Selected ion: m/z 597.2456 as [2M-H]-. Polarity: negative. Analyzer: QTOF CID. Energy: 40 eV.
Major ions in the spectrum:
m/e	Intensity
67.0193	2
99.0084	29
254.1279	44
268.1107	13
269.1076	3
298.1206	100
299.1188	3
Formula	C16H17N3O3
Smiles	C1C(C(=O)O)CC(=O)N1c1cccc(-n2nc(C)cc2C)c1
